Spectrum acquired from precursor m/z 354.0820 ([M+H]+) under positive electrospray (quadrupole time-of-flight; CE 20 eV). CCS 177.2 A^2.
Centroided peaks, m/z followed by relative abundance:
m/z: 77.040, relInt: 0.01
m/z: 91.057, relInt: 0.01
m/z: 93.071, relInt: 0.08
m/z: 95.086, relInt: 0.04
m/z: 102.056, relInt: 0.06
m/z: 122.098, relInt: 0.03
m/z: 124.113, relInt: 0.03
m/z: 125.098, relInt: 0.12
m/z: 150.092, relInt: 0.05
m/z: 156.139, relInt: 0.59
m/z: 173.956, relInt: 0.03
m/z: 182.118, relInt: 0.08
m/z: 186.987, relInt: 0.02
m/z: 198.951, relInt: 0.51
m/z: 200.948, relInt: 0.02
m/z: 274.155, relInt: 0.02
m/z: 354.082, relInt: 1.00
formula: C15H20BrN3O2
smiles: c1cncc(Br)c1NC(=O)N(C)C1CC(OC)C12CCC2
